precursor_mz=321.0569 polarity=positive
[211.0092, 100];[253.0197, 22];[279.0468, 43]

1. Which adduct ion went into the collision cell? [M+H]+
2. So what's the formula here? C14H13ClN4OS
3. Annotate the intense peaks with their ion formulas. 279.0468 C12H12ClN4S+, 253.0197 C11H10ClN2OS+, 211.0092 C9H8ClN2S+
4. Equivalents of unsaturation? 10
5. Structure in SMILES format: CC(=O)N(CCn1cccn1)c1nc2c(Cl)cccc2s1
6. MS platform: Orbitrap ID-X
7. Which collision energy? NCE 30
